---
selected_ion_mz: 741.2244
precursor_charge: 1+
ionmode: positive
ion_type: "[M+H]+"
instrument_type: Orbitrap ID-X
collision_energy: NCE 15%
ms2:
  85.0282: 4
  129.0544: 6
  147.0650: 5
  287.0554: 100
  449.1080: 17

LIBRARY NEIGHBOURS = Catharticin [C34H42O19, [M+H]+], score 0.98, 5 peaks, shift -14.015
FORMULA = C33H40O19
CLASS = Flavonoids / Flavonoid glycosides
NP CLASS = Shikimates and Phenylpropanoids > Flavonoids
GROUPS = phenol, alcohol, glycoside, benzene ring
SMILES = CC1OC(OCC2OC(Oc3c(-c4ccc(O)cc4)oc4cc(O)cc(O)c4c3=O)C(OC3OC(C)C(O)C(O)C3O)C(O)C2O)C(O)C(O)C1O
NAME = Clitorin
REPORTED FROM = Lysimachia nummularia, Lysimachia fortunei, Lysimachia christinae and 11 more
